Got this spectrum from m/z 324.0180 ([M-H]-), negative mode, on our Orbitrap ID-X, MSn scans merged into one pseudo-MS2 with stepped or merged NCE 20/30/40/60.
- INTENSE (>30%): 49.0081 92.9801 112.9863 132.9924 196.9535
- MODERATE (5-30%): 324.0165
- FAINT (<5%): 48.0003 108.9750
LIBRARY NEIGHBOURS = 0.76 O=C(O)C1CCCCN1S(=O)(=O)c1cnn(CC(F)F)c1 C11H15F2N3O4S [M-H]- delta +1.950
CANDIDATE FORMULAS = C11H13F2NO4S2 (-0.4 ppm), C16H8ClN3O3 (-0.4 ppm), C8H10Cl2FN7O2 (-1.3 ppm); 42 CHNOPSFCl formulas within 5 ppm
FORMULA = C11H13F2NO4S2
FRAGMENTS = 132.9924 C5H3F2S-; 92.9801 C5HS-; 49.0081 C4H-
SMILES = O=C(O)C1CCCCN1S(=O)(=O)c1cscc1C(F)F
